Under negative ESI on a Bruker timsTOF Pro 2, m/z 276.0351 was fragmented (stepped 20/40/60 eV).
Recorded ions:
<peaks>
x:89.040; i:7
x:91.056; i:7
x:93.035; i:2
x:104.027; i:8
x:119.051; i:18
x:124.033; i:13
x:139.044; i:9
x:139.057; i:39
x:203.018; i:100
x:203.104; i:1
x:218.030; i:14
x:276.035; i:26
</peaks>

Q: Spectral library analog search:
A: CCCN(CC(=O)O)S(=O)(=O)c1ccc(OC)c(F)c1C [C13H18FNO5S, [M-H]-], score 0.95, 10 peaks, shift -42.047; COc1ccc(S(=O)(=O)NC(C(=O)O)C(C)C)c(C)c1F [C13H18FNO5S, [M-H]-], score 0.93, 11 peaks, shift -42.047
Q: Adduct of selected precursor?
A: [M-H]-
Q: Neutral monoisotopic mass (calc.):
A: 277.0420
Q: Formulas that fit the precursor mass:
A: C10H12FNO5S (+1.3 ppm), C9H10F2N3O3P (-1.5 ppm), C16H8ClN3 (+6.1 ppm), C10H15NO4S2 (-6.8 ppm), C6H6ClF2N9 (+7.6 ppm); 39 CHNOPSFCl formulas within 10 ppm
Q: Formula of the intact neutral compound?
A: C10H12FNO5S
Q: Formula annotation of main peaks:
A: 203.018 C8H8FO3S-, 139.057 C8H8FO-, 119.051 C8H7O-
Q: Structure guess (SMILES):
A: COc1ccc(S(=O)(=O)NCC(=O)O)c(C)c1F
Q: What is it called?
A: 2-(3-fluoro-4-methoxy-2-methylbenzenesulfonamido)acetic acid
